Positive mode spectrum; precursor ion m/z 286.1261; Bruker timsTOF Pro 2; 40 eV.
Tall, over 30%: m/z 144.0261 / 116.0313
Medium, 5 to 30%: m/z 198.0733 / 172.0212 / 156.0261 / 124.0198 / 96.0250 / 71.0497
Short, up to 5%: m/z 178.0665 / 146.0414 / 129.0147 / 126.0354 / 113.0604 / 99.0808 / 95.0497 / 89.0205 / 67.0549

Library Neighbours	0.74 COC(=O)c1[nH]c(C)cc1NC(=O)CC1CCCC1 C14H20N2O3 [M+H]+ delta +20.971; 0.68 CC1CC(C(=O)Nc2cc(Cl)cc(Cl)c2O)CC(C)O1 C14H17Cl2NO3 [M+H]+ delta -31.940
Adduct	[M+H]+
Candidate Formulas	C14H17F2NO3 (+4.1 ppm), C11H22Cl2FN3 (+4.7 ppm), C7H20FN7S2 (-6.1 ppm); 24 CHNOPSFCl formulas within 10 ppm
Formula	C14H17F2NO3
Smiles	CCOC1CC(CC(=O)Nc2c(O)cc(F)cc2F)C1
Name	N-(2,4-difluoro-6-hydroxyphenyl)-2-(3-ethoxycyclobutyl)acetamide
